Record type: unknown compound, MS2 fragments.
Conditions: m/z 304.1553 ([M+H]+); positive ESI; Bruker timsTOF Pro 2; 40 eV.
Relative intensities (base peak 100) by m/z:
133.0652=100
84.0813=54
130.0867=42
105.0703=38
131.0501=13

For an [M+H]+ ion, the uncharged species has mass 304.1553 - 1.0073 = 303.1480 Da.
Only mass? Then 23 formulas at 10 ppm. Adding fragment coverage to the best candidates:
C10H21N7O2S +0.9 ppm, 95%
C17H21NO4 +3.2 ppm, 100%
C11H22N5O3P +6.6 ppm, 95%
C10H18FN7O3 +8.3 ppm, 95%
Given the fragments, C17H21NO4 is the most plausible formula (+3.2 ppm; RDBE 8).
Candidate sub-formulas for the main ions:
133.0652 C9H9O+, loss of C8H13NO3
131.0501 C9H7O+, loss of C8H15NO3
130.0867 C6H12NO2+, loss of C11H10O2
105.0703 C8H9+, loss of C9H13NO4
84.0813 C5H10N+, loss of C12H12O4; tetrahydropyridinium (piperidine type)
Assign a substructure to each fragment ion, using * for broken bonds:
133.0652 *C1CCOc2ccccc21
131.0501 *C1CCOc2ccccc21
130.0867 *N1CCCCC1C(=O)O
84.0813 *C1CCCCN1*
Result: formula C17H21NO4, SMILES O=C(O)C1CCCCN1C(=O)CC1CCOc2ccccc21
